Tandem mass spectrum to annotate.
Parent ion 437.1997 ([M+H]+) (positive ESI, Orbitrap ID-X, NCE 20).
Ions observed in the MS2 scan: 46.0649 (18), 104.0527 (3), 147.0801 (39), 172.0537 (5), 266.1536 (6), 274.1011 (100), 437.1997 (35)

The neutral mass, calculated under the [M+H]+ assumption, is 437.1997 - 1.0073 = 436.1924 Da.
Accurate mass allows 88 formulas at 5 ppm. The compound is C24H28N4O2S (-2.0 ppm, 13 rings plus double bonds).
Fragment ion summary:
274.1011 C14H16N3OS+, loss of C10H13NO
266.1536 C18H20NO+, loss of C6H9N3OS
172.0537 C6H10N3OS+, loss of C18H19NO
147.0801 C10H11O+, loss of C14H18N4OS
Verdict: c1(N2CCSCC2)nnc(C(Cc2ccccc2)NC(=O)c2ccc(C(C)C)cc2)o1 (formula C24H28N4O2S).
